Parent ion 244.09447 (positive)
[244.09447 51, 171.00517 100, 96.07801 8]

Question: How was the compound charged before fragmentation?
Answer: [M+Na]+
Question: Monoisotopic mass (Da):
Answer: 221.1052
Question: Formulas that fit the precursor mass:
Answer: C12H15NO3 (+0.3 ppm), C10H17F2NS (+1.2 ppm), C7H16ClN5O (+4.1 ppm), C6H16N5O2P (+4.9 ppm); 5 CHNOPSFCl formulas within 5 ppm
Question: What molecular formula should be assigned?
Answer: C12H15NO3
Question: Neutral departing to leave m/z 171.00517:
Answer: C4H11N
Question: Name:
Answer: 2-(tert-butylcarbamoyl)benzoic acid
Question: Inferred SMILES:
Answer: c1(C(=O)NC(C)(C)C)ccccc1C(=O)O
Question: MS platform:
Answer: Orbitrap ID-X
Question: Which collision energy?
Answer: NCE 15/20/60 merged
